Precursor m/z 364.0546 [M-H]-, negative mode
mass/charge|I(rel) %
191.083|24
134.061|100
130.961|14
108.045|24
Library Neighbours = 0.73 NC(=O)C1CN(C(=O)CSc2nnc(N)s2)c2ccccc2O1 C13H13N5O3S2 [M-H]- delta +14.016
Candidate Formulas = C14H15N5O3S2 (+0.7 ppm), C19H9F2N3O3 (+1.9 ppm), C17H11N5O3S (+9.9 ppm); 139 CHNOPSFCl formulas within 10 ppm
Formula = C14H15N5O3S2
Smiles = CNC(=O)C1CN(C(=O)CSc2nnc(N)s2)c2ccccc2O1
Instrument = Bruker timsTOF Pro 2
Collision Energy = 40 eV
Ccs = 198.5
